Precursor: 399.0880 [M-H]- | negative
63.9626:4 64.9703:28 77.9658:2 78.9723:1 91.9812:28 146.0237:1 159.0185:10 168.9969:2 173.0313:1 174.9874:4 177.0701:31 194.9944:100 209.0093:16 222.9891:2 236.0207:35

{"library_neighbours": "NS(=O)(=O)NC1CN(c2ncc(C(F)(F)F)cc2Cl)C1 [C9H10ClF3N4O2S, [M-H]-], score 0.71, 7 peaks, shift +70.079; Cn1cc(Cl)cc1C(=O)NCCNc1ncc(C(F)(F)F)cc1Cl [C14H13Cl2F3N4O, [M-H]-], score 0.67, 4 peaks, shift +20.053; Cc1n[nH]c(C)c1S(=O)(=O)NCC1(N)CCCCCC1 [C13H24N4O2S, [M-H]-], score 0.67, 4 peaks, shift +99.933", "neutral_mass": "400.0948", "formula": "C14H20ClF3N4O2S", "fragments": "236.0207 C8H6ClF3N3-, 194.9944 C6H3ClF3N2-, 177.0701 C6H13N2O2S-, 91.9812 CH2NO2S-, 64.9703 HO2S-", "smiles": "O=S(=O)(NCCNc1ncc(C(F)(F)F)cc1Cl)N1CCCCCC1", "instrument": "Bruker timsTOF Pro 2", "collision_energy": "40 eV", "ccs": "183.1"}
